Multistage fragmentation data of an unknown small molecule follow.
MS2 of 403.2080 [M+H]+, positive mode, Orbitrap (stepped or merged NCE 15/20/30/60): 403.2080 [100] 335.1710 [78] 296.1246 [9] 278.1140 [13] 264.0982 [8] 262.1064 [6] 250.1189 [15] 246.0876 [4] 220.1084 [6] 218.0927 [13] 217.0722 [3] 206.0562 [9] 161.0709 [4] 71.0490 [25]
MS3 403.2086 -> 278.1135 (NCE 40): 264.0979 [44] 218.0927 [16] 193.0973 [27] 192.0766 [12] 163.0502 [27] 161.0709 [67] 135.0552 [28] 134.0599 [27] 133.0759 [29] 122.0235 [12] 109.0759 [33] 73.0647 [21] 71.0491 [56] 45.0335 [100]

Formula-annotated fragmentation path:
C19H27N6O4+ -(C6H11N3)-> C13H16N3O4+
MolecularFormula: C19H26N6O4
Tentative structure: COCCCn1c(C(=O)NCCCn2ccnc2)cc2c(=O)n(C)c(=O)n(C)c21
